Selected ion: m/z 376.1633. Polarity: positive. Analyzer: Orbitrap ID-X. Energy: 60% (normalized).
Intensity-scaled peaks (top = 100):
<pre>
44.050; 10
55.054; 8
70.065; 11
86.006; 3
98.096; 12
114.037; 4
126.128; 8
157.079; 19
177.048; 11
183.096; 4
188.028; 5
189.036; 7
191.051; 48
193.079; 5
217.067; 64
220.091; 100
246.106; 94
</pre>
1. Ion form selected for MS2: [M+H]+
2. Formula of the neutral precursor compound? C18H25N5S2
3. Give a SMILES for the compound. N1(c2ncnc3sc(CCC)cc23)CCN(C2=NCC(C)(C)S2)CC1
